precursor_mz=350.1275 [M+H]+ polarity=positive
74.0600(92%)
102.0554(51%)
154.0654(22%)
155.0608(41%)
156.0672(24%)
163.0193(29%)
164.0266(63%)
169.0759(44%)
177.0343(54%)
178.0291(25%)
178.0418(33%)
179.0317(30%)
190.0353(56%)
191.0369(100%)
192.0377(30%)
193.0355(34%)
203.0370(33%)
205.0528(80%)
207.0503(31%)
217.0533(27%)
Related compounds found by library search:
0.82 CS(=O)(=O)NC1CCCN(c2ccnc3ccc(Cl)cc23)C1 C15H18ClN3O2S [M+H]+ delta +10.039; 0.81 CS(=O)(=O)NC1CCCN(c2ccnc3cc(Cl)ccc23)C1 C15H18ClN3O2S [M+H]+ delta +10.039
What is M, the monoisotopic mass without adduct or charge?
349.1193
Possible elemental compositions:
C11H24FNO8S (-1.3 ppm), C17H20ClN3O3 (+2.6 ppm), C17H23Cl2F2N (+7.6 ppm); 81 CHNOPSFCl formulas within 10 ppm
Molecular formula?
C17H20ClN3O3
Formula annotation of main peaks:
205.0528 C11H10ClN2+; 191.0369 C10H8ClN2+; 74.0600 C3H8NO+
Unsaturation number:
9
Elucidated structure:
c12nccc(N3CCOC(CN(C)CC(=O)O)C3)c1cccc2Cl
Which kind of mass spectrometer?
Bruker timsTOF Pro 2
Which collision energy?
60 eV
Collision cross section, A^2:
178.3
